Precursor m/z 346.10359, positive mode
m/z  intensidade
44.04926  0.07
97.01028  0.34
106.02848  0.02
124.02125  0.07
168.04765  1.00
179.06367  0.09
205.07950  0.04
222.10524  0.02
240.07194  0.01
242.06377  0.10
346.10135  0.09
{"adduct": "[M+H]+", "formula": "C17H19N3OS2", "precursor_ion": "C17H20N3OS2+", "fragments": "179.06367 C9H11N2S+; 168.04765 C8H10NOS+; 124.02125 C6H6NS+; 97.01028 C5H5S+; 44.04926 C2H6N+", "groups": "amide, thiophene, pyrazole", "smiles": "Cc1nn(CCNC(=O)Cc2ccsc2)c(C)c1-c1cccs1", "instrument": "Orbitrap ID-X", "collision_energy": "45% (normalized)"}
